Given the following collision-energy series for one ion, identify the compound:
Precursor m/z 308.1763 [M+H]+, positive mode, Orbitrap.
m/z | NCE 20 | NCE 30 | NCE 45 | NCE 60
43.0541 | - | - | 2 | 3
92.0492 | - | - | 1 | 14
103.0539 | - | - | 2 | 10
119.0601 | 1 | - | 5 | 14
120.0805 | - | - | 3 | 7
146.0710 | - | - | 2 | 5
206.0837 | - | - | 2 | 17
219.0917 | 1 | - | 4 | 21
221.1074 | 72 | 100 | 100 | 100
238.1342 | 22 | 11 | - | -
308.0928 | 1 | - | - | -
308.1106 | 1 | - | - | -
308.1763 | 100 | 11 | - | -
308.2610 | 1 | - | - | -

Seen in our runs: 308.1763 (C19H22N3O+) tops the low-energy scan, 221.1074 (C15H13N2+) tops the high-energy scan.
fragments	238.1342 C15H16N3+; 221.1074 C15H13N2+; 219.0917 C15H11N2+; 119.0601 C7H7N2+; 92.0492 C6H6N+
formula	C19H21N3O
smiles	CC(C)C(=O)NC(Cc1ccccc1)c1nc2ccccc2[nH]1
